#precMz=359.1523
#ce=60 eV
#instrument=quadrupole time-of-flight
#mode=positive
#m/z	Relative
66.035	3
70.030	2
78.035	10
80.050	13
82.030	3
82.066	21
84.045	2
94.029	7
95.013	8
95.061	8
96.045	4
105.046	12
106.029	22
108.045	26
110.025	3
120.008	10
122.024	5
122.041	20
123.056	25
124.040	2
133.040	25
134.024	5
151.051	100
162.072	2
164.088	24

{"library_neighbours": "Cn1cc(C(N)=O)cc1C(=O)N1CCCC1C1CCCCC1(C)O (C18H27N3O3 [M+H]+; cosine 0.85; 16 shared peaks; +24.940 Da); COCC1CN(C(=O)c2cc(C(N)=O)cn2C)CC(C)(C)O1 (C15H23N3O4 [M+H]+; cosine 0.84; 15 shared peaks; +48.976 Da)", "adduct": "[M+H]+", "neutral_mass": "358.1441", "formula": "C18H19FN4O3", "rdbe": "11", "smiles": "Cn1cc(C(N)=O)cc1C(=O)NC1CCCN(c2ccccc2F)C1=O", "name": "N2-[1-(2-fluorophenyl)-2-oxopiperidin-3-yl]-1-methyl-1H-pyrrole-2,4-dicarboxamide"}
